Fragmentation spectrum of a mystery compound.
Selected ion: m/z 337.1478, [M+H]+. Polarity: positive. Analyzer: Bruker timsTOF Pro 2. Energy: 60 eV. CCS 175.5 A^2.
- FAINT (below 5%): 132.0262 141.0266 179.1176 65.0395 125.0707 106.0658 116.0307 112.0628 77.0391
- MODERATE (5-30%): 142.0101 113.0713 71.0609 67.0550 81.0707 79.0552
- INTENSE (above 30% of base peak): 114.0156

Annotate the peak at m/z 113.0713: C5H9N2O+
Product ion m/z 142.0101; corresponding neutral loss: C10H17N3O
Assigned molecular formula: C16H18F2N4O2
Assigned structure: c1(C(=O)NC2CCC(Cc3nnc(CC)o3)C2)ncc(F)cc1F
Assigned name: N-[(1S,3R)-3-[(5-ethyl-1,3,4-oxadiazol-2-yl)methyl]cyclopentyl]-3,5-difluoropyridine-2-carboxamide
